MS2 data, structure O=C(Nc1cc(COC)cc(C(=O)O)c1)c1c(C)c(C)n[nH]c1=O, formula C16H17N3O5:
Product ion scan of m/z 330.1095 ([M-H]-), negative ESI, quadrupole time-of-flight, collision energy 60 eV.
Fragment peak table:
Mass:
95.0629,103.0434,105.0566,106.0665,120.0453,123.0563,136.0773,148.0545,149.0329
Abundance:
0.075,0.075,0.065,0.645,0.076,1.000,0.219,0.037,0.024
CCS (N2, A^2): 183.9
